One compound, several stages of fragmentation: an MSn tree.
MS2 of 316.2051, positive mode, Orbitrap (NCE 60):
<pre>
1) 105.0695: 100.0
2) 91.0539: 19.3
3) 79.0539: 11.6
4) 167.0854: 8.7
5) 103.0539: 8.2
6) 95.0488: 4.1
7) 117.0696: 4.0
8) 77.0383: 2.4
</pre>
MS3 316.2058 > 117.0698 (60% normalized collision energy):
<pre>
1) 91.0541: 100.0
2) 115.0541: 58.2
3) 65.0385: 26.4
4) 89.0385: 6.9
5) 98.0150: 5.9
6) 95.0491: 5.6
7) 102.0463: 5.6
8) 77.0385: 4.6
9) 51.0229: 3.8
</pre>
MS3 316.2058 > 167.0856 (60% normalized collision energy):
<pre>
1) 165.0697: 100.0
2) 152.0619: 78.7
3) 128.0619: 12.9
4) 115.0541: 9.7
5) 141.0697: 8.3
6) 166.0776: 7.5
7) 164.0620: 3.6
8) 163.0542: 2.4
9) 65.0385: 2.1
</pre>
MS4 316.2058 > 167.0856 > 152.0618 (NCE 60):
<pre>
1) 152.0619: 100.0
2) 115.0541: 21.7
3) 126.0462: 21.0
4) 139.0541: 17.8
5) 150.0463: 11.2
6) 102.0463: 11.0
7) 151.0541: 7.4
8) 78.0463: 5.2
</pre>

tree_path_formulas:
C23H26N+ -(C14H17N)-> C9H9+
C23H26N+ -(C10H15N)-> C13H11+ -(CH3)-> C12H8+
Adduct	[M+H]+
Formula	C23H25N
Smiles	CC(NCCC(c1ccccc1)c1ccccc1)c1ccccc1
Name	fendiline
